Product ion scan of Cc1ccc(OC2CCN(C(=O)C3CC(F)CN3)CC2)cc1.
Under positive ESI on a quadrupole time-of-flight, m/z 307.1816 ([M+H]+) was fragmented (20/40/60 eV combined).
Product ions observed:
[
[68.0504, 6] (C4H6N+)
[84.0817, 12] (C5H10N+)
[88.0564, 80] (C4H7FN+)
[192.1388, 51] (C12H18NO+)
[307.1821, 100] (C17H24FN2O2+)
]
Ion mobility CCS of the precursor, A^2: 180.2
